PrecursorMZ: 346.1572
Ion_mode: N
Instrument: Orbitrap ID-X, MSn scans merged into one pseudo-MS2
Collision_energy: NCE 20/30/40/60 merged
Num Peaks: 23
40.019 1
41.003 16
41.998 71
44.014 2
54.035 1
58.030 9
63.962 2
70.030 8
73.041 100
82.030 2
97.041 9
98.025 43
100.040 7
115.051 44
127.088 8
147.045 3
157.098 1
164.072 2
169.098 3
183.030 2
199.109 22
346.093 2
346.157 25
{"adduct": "[M-H]-", "neutral_mass": "347.1645", "candidate_formulas": "C18H22FN3O3 (-0.1 ppm), C10H24ClF2N7O2 (-1.0 ppm), C20H26ClNO2 (-2.1 ppm), C21H21N3O2 (+3.2 ppm), C11H19F2N9O2 (+4.3 ppm); 25 CHNOPSFCl formulas within 5 ppm", "formula": "C18H22FN3O3", "groups": "amide; alcohol; benzene ring; indole; pyrrolidine; aryl fluoride", "smiles": "N(C(C)=O)C(Cc1c[nH]c2cc(F)ccc12)C(=O)N1CCC(CO)C1"}
